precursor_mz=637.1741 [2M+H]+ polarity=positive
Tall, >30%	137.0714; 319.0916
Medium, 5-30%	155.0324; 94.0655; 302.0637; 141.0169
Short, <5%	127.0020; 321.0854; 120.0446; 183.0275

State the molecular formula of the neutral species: C16H15FN2O2S. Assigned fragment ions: 155.0324 C8H8FS+, 141.0169 C7H6FS+, 137.0714 C7H9N2O+, 94.0655 C6H8N+. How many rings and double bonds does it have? 10. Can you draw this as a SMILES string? NC(=O)c1cccc(NC(=O)CCSc2ccc(F)cc2)c1. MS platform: Bruker timsTOF Pro 2. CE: stepped 20/40/60 eV. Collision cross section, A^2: 241.1.
